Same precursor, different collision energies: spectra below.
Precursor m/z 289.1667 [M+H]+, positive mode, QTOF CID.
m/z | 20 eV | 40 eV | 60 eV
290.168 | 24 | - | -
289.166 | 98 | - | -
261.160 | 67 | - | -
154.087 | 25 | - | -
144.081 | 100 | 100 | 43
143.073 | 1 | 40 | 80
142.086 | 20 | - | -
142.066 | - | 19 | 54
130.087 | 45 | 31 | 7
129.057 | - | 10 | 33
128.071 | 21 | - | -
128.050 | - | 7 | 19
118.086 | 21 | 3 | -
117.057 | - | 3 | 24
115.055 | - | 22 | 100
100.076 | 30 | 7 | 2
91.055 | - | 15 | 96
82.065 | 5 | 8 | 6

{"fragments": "130.087 C6H12NO2+, 128.071 C6H10NO2+, 118.086 C5H12NO2+, 100.076 C5H10NO+, 91.055 C7H7+", "formula": "C15H20N4O2", "smiles": "c1ccc(-n2cc(CN3CC(O)CC3CO)nn2)c(C)c1"}
